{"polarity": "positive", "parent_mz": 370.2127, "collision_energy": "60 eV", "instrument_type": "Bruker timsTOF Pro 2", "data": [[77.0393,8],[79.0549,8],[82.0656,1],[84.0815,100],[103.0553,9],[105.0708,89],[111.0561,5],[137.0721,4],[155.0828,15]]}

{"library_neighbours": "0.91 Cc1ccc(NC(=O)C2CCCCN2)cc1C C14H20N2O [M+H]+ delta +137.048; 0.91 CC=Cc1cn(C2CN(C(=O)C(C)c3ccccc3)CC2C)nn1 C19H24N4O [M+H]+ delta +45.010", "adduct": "[M+H]+", "neutral_mass": "369.2052", "candidate_formulas": "C21H27N3O3 (+0.5 ppm), C14H33ClN5O2P (-1.7 ppm), C16H28ClN7O (+2.8 ppm), C19H26F3N3O (+7.1 ppm), C17H33ClFNO4 (-7.6 ppm); 44 CHNOPSFCl formulas within 10 ppm", "formula": "C21H27N3O3", "smiles": "CC(C(=O)N1CCCCC1c1nnc(C2CCOCC2)o1)c1ccccc1"}
